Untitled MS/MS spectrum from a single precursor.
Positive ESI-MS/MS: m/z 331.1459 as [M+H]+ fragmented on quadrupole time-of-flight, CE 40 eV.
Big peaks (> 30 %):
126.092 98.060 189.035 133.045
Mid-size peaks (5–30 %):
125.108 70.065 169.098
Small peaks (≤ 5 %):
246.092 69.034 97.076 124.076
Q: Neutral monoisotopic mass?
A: 330.1380
Q: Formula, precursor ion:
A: C18H20FN2O3+
Q: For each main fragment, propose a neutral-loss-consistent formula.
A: 246.092 C14H13FNO2+, 189.035 C11H6FO2+, 133.045 C9H6F+, 126.092 C7H12NO+, 125.108 C7H13N2+, 98.060 C5H8NO+, 70.065 C4H8N+
Q: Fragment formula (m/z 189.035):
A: C11H6FO2+
Q: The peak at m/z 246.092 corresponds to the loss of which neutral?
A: C4H7NO
Q: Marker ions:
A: 70.065 = pyrrolinium (proline/pyrrolidine immonium)
Q: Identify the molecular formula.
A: C18H19FN2O3
Q: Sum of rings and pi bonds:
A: 10
Q: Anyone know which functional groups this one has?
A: amide; lactam; benzene ring; furan; aryl fluoride
Q: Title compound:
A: 5-(4-fluorophenyl)-N-[3-(2-oxopyrrolidin-1-yl)propyl]furan-2-carboxamide
Q: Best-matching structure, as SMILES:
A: O=C(NCCCN1CCCC1=O)c1ccc(-c2ccc(F)cc2)o1
